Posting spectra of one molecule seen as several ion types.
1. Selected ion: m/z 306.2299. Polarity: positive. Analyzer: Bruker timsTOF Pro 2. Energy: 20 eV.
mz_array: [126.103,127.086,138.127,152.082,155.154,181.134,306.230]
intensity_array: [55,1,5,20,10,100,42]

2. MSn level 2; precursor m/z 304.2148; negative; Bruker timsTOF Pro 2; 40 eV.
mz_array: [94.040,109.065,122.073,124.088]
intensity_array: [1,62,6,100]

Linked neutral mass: 305.2226 from 306.2299 as [M+H]+; 305.2221 from 304.2148 as [M-H]-
Question: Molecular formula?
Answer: C16H27N5O
Question: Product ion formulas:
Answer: from the [M+H]+ precursor, 181.134 C10H17N2O+, 155.154 C9H19N2+, 152.082 C7H10N3O+, 138.127 C9H16N+, 126.103 C6H12N3+
Question: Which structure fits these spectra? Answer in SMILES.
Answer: CCc1cc(NC(=O)NC2CCN(CC3CC3)CC2)n(C)n1
